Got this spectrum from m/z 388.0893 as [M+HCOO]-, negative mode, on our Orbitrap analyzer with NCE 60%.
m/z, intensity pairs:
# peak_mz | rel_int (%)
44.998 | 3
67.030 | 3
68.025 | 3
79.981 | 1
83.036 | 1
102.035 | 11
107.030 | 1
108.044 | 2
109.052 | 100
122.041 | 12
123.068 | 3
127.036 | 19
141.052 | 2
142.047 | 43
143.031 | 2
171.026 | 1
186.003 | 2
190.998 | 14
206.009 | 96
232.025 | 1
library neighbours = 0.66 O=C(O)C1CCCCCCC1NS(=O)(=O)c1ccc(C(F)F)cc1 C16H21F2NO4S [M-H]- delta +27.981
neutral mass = 343.0915
formula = C13H15F2N5O2S
smiles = c1(N2CCN(S(=O)(=O)c3cccc(C(F)F)c3)CC2)ncn[nH]1
